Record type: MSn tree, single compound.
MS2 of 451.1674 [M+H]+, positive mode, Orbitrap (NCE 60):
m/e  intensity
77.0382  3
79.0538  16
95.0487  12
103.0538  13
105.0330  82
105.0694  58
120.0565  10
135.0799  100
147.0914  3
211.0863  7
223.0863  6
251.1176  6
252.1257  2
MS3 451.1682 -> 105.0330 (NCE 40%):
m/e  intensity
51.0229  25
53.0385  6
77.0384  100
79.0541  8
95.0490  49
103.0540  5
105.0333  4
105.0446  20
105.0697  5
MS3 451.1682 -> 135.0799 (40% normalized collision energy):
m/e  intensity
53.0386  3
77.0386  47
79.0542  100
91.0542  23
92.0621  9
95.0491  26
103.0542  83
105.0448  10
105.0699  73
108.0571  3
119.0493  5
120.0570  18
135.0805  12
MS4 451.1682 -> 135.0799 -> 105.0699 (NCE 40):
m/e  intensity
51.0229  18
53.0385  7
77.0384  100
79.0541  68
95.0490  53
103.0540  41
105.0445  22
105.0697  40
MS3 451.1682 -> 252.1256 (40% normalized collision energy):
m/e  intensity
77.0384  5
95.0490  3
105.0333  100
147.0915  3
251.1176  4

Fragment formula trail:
C25H27N2O4S+ -(C18H22N2O3S)-> C7H5O+
C25H27N2O4S+ -(C16H16N2O3S)-> C9H11O+ -(CH2O)-> C8H9+
1. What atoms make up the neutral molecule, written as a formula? C25H26N2O4S
2. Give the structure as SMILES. COc1ccc(CCS(=O)(=O)Nc2ccc3c(c2)N(C(=O)c2ccccc2)CCC3)cc1
